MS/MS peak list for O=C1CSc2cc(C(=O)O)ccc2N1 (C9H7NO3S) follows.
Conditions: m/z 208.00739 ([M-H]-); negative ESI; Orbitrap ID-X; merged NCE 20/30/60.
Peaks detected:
164.01665(100%) | 140.01687(35%) | 208.00626(24%) | 94.99557(9%) | 122.00638(4%)
136.02196(3%) | 138.00131(2%) | 76.01874(2%) | 41.99817(2%)
